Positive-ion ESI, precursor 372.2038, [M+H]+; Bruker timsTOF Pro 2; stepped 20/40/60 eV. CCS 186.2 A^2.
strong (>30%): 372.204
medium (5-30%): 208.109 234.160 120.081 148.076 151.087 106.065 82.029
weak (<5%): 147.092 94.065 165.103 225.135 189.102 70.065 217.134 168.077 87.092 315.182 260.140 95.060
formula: C19H25N5O3
fragments: 234.160 C13H20N3O+; 208.109 C10H14N3O2+; 151.087 C8H11N2O+; 148.076 C9H10NO+; 147.092 C9H11N2+; 120.081 C8H10N+; 106.065 C7H8N+; 82.029 C4H4NO+
smiles: Cc1cncc(CCC(=O)NC2CCN(c3cc(=O)n(C)c(=O)n3C)C2)c1
